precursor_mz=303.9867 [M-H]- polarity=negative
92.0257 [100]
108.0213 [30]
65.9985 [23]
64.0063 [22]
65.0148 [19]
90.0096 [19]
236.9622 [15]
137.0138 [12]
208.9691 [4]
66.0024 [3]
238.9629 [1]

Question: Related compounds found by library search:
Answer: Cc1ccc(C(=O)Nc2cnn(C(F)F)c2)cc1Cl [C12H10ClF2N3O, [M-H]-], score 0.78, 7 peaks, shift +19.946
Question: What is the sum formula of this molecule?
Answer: C11H7Cl2F2N3O
Question: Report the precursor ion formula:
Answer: C11H6Cl2F2N3O-
Question: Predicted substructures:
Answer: amide, benzene ring, pyrazole, aryl chloride
Question: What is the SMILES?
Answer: O=C(Nc1cnn(C(F)F)c1)c1cc(Cl)cc(Cl)c1
Question: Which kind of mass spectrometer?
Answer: Bruker timsTOF Pro 2
Question: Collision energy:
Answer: 60 eV
Question: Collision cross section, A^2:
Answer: 161.3
